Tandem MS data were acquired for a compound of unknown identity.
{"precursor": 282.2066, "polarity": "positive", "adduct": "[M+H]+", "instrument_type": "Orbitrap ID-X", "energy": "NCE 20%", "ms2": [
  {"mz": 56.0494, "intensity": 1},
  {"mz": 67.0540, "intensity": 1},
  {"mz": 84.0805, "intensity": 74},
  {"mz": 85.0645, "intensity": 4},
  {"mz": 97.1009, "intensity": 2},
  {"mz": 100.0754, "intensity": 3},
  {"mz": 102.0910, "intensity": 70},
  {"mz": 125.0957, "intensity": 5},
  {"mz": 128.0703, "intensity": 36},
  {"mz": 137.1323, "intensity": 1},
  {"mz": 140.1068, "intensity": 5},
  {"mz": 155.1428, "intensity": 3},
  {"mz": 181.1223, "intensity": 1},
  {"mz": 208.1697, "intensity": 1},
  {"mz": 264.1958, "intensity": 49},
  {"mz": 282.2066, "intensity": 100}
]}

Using [M+H]+, the arithmetic 282.2066 - 1.0073 gives 281.1993 Da for M.
Got 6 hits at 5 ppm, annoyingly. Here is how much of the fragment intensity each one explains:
C16H27NO3 +0.8 ppm, 100%
C9H27N7OS -1.6 ppm, 79%
C13H28FNO4 -3.2 ppm, 46%
C11H28ClN5O +3.9 ppm, 46%
C10H28N5O2P +4.5 ppm, 62%
Annotation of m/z 128.0703 as C6H10NO2+ requires C16H27NO3; C9H27N7OS cannot supply it.
With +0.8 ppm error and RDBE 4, C16H27NO3 fits the fragments better than the alternatives.
Reading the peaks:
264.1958 C16H26NO2+, loss of water (H2O)
140.1068 C8H14NO+, loss of C8H14O2
128.0703 C6H10NO2+, loss of C10H18O
125.0957 C8H13O+, loss of C8H15NO2
102.0910 C5H12NO+, loss of C11H16O2
85.0645 C5H9O+, loss of C11H19NO2
84.0805 C5H10N+, loss of C11H18O3
Metabolite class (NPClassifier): Alkaloids / Ornithine alkaloids
Source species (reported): Penicillium citrinum
Output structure CC=CCCCCC(=O)C(C)C(=O)N1CCCC1CO, formula C16H27NO3.
